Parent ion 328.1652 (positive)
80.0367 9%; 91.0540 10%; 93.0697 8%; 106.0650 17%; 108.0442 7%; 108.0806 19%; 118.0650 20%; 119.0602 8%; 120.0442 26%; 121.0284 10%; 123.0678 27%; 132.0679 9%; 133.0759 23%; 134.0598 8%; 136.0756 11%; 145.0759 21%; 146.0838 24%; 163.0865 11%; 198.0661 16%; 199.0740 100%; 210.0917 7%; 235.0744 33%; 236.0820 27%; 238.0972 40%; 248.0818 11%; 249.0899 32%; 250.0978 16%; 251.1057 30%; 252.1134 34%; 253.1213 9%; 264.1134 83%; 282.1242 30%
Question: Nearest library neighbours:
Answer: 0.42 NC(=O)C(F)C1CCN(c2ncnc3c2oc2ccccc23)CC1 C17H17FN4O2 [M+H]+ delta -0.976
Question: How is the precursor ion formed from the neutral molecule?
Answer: [M+H]+
Question: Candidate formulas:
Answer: C15H25ClF3NO (+0.8 ppm), C18H21N3O3 (-1.1 ppm), C10H23ClFN7O2 (-2.0 ppm), C12H22N7O2P (+2.0 ppm); 18 CHNOPSFCl formulas within 5 ppm
Question: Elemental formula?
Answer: C18H21N3O3
Question: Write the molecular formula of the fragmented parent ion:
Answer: C18H22N3O3+
Question: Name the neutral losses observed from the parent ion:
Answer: C2H6O (ethanol) to 282.1242
Question: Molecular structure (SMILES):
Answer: C1(c2cc(C(=O)Nc3ccccc3OCC)ncn2)CCOCC1
Question: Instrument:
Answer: Orbitrap ID-X
Question: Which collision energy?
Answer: NCE 60%
